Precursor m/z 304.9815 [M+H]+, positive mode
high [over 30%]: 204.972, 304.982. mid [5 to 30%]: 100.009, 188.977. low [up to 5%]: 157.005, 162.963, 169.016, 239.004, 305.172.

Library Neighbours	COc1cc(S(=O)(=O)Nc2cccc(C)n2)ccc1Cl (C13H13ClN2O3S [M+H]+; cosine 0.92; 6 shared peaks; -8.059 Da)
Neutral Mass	303.9743
Formula	C10H9ClN2O3S2
Smiles	COc1cc(S(=O)(=O)Nc2nccs2)ccc1Cl
Instrument	Orbitrap ID-X
Collision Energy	NCE 20%
